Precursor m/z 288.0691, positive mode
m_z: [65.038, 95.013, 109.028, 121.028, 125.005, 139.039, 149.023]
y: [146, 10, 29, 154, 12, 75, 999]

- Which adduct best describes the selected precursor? [M+H-H2O]+
- Possible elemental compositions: C7H17ClFN5O3S (-0.3 ppm), C15H15NO4S (+0.7 ppm), C8H15N7O2S2 (-1.6 ppm), C10H18F3NO2S2 (-2.4 ppm), C10H15F4NO3S (+5.0 ppm); 27 CHNOPSFCl formulas within 5 ppm
- what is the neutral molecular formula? C15H15NO4S
- Annotate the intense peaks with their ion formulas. 149.023 C8H5O3+; 121.028 C7H5O2+; 65.038 C5H5+
- What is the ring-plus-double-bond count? 9
- Functional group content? amide; alcohol; benzene ring; thiophene
- What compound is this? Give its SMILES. c1cc2c(cc1C(=O)NCC(O)c1sccc1C)OCO2
- Instrument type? Orbitrap ID-X
- Energy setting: NCE 60%
